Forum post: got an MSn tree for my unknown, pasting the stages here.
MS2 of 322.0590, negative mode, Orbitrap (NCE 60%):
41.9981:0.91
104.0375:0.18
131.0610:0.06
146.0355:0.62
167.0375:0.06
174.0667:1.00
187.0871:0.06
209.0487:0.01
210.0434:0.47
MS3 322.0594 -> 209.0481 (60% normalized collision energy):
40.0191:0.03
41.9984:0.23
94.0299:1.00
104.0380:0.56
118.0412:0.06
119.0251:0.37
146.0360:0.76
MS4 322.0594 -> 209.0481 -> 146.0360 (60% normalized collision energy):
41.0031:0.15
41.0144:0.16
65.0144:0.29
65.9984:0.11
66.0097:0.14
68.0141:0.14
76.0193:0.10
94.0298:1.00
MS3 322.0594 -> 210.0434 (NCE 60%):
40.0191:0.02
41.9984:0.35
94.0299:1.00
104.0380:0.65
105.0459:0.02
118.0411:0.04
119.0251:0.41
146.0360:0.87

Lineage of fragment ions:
C14H13ClN3O4- -(C4H3NO3)-> C10H10ClN2O-
C14H13ClN3O4- -(C5H4O3)-> C9H9ClN3O-
Q: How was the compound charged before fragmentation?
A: [M-H]-
Q: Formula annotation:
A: C14H14ClN3O4
Q: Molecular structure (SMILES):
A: c1(Cl)ccc(NC(=O)C2(C(=O)O)CC2)cc1N1CCNC1=O
